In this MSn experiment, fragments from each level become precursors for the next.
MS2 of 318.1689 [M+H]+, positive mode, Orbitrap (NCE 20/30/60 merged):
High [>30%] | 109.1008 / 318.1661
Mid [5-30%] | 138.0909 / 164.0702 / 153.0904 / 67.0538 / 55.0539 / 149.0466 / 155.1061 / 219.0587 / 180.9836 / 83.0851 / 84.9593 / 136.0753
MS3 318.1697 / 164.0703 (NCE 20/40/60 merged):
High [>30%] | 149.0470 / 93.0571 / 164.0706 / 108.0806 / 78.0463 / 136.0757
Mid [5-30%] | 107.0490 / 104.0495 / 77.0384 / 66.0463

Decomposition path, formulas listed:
C18H24NO4+, minus C9H14O2 gives C9H10NO2+
1. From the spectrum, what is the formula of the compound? C18H23NO4
2. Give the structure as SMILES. COc1ccc(C)cc1NC(=O)C12CCC(C)(C(=O)O1)C2(C)C
